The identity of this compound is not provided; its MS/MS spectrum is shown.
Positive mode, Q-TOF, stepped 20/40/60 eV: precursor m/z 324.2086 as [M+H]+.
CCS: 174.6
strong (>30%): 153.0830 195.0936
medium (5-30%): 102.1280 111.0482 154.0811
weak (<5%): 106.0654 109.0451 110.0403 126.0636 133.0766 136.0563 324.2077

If [M+H]+ is correct, the neutral compound is 324.2086 - 1.0073 = 323.2013 Da.
The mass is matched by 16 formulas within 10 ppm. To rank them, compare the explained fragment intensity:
C17H26FN3O2 +1.3 ppm, 96%
C18H30NO2P -0.3 ppm, 81%
C12H29N5O3S +6.8 ppm, 62%
C19H30ClNO -0.8 ppm, 60%
The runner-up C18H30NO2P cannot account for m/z 111.0482, which C17H26FN3O2 explains as C6H6FN+.
Since C17H26FN3O2 explains more fragment intensity than any rival, it was chosen (+1.3 ppm, RDBE 6).
Taking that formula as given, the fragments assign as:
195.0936 C10H12FN2O+, loss of C7H15NO
153.0830 C8H10FN2+, loss of C9H17NO2
136.0563 C8H7FN+, loss of C9H20N2O2
111.0482 C6H6FN+, loss of C11H21N2O2
102.1280 C6H16N+, loss of C11H11FN2O2
Answer: C17H26FN3O2, CC(=O)Nc1cc(NC(C)C(=O)N(C(C)C)C(C)C)ccc1F
